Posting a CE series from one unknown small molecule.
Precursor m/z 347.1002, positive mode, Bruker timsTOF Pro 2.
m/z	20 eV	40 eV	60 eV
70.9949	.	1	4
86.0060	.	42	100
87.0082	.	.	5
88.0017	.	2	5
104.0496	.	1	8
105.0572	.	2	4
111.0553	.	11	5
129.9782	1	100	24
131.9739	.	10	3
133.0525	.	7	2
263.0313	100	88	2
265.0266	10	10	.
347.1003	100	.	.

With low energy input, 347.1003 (C16H19N4OS2+) is the prominent product ion; with high energy input, 86.0060 (C3H4NS+) is.
Q: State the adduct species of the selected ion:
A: [M+H]+
Q: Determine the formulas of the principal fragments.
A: 263.0313 C12H11N2OS2+, 129.9782 C4H4NS2+, 111.0553 C5H7N2O+, 86.0060 C3H4NS+
Q: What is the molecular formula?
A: C16H18N4OS2
Q: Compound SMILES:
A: c1(C)cc(Sc2nc(C)cs2)ccc1NC(=O)N(C)CCC#N
